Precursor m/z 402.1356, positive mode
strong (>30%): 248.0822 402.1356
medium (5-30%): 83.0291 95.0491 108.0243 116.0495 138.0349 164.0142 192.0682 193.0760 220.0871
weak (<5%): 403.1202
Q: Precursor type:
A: [M+H]+
Q: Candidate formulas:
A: C18H21F2NO7 (-0.7 ppm), C22H16FN5O2 (-1.2 ppm), C15H21F5N3O2P (-2.1 ppm); 69 CHNOPSFCl formulas within 5 ppm
Q: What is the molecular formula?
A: C22H16FN5O2
Q: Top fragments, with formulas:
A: 248.0822 C15H10N3O+, 220.0871 C14H10N3+, 164.0142 C8H3FNO2+, 138.0349 C7H5FNO+, 108.0243 C6H3FN+
Q: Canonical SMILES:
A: c1cc(-c2nn(-c3ccccc3)cc2C(=O)Nc2ccc(F)c(C(N)=O)c2)ccn1
Q: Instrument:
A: Orbitrap ID-X, MSn scans merged into one pseudo-MS2
Q: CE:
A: merged NCE 20/40/60
